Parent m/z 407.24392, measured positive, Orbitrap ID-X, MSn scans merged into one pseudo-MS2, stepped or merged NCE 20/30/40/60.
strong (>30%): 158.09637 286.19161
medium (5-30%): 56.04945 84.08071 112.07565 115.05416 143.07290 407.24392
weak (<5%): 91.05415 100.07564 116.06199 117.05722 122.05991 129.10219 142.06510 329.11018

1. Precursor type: [M+H]+
2. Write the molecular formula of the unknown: C24H30N4O2
3. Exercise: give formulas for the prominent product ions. 286.19161 C17H24N3O+, 158.09637 C11H12N+, 143.07290 C10H9N+, 129.10219 C6H13N2O+, 115.05416 C9H7+, 112.07565 C6H10NO+, 84.08071 C5H10N+, 56.04945 C3H6N+
4. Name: 1-(3,5-DIMETHYL-1H-PYRROLE-2-CARBONYL)-N-[2-(5-METHYL-1H-INDOL-3-YL)ETHYL]PIPERIDINE-3-CARBOXAMIDE
5. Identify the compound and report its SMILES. Cc1ccc2[nH]cc(CCNC(=O)C3CCCN(C(=O)c4[nH]c(C)cc4C)C3)c2c1
